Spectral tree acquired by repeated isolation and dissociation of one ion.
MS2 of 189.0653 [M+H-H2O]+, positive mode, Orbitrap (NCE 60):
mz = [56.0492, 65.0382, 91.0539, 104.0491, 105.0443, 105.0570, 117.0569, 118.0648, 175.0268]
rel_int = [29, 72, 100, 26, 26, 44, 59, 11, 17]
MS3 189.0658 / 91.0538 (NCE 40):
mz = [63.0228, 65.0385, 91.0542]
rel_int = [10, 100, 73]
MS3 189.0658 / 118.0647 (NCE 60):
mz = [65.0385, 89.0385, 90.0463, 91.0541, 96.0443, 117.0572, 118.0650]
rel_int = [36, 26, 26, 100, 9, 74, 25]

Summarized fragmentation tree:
C10H9N2O2+, minus C2HNO2 gives C8H8N+
Formula	C10H10N2O3
Smiles	O=C(O)c1cccc(N2CCNC2=O)c1
Name	3-(2-oxoimidazolidin-1-yl)benzoic acid
